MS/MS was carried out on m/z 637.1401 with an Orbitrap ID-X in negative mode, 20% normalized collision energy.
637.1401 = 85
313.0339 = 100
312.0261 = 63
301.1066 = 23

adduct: [M-H]-
formula: C28H30O17
precursor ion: C28H29O17-
fragments: 313.0339 C16H9O7-, 312.0261 C16H8O7-
class: Phenylpropanoids and polyketides > Flavonoids > Flavonoid glycosides
smiles: O=c1c(OC2OC(CO)C(O)C(O)C2OC2OC(CO)C(O)C(O)C2O)c(-c2ccc(O)cc2)oc2cc3c(c(O)c12)OCO3
